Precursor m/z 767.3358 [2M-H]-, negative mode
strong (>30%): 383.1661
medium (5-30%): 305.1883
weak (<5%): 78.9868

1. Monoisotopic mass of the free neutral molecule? 384.1719
2. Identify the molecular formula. C18H28N2O5S
3. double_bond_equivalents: 6
4. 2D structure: Cc1ccccc1CCCN1CCOC(CN(CC(=O)O)S(C)(=O)=O)C1
5. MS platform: Bruker timsTOF Pro 2
6. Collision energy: stepped 20/40/60 eV
7. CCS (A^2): 271.1
